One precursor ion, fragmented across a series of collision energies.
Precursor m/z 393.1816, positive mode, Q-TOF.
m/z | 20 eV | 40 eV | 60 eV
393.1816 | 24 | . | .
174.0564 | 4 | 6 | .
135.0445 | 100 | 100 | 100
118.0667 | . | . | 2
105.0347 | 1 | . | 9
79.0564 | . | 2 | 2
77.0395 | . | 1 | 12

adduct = [M+H]+
fragments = 135.0445 C8H7O2+; 77.0395 C6H5+
formula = C23H24N2O4
smiles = O=C1CCc2cc(C(=O)N(Cc3ccc4c(c3)OCO4)C3CCCC3)ccc2N1
